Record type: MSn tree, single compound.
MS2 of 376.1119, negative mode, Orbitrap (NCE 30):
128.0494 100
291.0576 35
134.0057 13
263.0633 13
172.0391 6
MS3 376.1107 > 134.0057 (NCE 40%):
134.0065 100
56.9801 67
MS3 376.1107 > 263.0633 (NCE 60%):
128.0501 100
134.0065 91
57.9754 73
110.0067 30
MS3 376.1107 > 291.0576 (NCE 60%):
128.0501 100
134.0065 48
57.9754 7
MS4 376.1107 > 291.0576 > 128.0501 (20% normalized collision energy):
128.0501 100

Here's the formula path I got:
C21H18N3O2S- -(C5H7NO2)-> C16H11N2S-
Question: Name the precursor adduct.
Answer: [M-H]-
Question: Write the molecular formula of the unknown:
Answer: C21H19N3O2S
Question: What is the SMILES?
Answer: CC(C)NC(=O)Cn1cc(C(=O)c2cc3cccnc3s2)c2ccccc21
